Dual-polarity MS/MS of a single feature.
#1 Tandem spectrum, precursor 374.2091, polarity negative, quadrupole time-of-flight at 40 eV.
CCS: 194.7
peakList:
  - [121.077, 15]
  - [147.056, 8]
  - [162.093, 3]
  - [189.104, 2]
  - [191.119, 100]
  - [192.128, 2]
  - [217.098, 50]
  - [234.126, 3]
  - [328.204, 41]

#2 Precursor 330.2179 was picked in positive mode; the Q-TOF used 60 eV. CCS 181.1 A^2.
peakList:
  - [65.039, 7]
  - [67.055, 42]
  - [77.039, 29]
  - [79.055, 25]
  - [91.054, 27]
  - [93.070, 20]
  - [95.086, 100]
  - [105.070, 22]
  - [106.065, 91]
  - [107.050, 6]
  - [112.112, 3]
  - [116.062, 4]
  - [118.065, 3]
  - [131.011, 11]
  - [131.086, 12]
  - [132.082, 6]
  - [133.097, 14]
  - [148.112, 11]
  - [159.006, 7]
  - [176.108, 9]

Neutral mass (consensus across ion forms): 329.2109 from 374.2091 as [M+HCOO]-, 329.2106 from 330.2179 as [M+H]+
Formula: C19H27N3O2
Fragments: from the [M+HCOO]- precursor, 328.204 C19H26N3O2-, 217.098 C12H13N2O2-, 191.119 C11H15N2O-, 147.056 C8H7N2O-, 121.077 C7H9N2-
Smiles: CC(C)C(=O)Nc1cccc(CNC(=O)NCC2CC=CCC2)c1
